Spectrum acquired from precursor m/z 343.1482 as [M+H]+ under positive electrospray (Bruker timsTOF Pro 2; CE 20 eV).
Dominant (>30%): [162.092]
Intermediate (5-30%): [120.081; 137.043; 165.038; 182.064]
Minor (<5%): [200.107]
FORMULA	C19H22N2O2S
PRECURSOR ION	C19H23N2O2S+
SMILES	CC(=O)Nc1cccc(C(C)NC(=O)C2CC2c2ccc(C)s2)c1
NAME	N-[1-(3-acetamidophenyl)ethyl]-2-(5-methylthiophen-2-yl)cyclopropane-1-carboxamide
